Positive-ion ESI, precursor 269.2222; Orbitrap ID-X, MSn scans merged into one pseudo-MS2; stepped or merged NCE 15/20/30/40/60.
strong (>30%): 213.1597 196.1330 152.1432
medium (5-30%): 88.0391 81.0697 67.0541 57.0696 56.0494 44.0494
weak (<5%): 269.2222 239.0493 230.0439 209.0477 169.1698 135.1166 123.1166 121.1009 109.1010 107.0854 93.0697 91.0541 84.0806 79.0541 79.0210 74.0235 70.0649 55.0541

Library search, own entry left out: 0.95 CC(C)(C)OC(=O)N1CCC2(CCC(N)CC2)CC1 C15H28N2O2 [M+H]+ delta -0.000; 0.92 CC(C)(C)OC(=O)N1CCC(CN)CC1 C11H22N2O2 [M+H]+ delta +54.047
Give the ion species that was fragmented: [M+H]+
Uncharged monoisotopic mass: 268.2151
Formula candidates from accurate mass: C15H28N2O2 (-0.6 ppm)
Composition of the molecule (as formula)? C15H28N2O2
Any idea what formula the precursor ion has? C15H29N2O2+
Main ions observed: 213.1597 C11H21N2O2+, 196.1330 C11H18NO2+, 152.1432 C10H18N+, 67.0541 C5H7+, 44.0494 C2H6N+
Parent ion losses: C4H8 (butene) to 213.1597
Characteristic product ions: 57.0696 = butyl cation
Translate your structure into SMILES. CC(C)(C)OC(=O)N1CCC2(CCCCC2N)CC1
What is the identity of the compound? tert-butyl 7-amino-3-azaspiro[5.5]undecane-3-carboxylate
